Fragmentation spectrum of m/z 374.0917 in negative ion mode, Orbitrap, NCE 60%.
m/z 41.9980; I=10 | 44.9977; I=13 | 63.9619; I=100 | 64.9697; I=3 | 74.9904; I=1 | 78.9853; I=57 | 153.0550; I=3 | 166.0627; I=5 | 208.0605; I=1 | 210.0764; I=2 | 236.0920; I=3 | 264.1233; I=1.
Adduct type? [M+HCOO]-. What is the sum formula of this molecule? C14H19NO6S. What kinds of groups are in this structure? amide; sulfone; methoxy; benzene ring. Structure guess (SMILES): COc1cc(C(=O)NC2CCS(=O)(=O)C2)cc(OC)c1OC.
